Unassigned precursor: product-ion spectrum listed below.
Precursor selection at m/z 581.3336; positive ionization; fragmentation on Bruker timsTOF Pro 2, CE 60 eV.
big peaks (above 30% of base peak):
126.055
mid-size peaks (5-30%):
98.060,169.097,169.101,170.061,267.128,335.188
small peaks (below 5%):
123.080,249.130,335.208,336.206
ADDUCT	[2M+H]+
FORMULA	C16H22N2O3
SMILES	Cc1cc(C)cc(OCCNC(=O)C2CC(=O)N(C)C2)c1
NAME	N-[2-(3,5-dimethylphenoxy)ethyl]-1-methyl-5-oxopyrrolidine-3-carboxamide
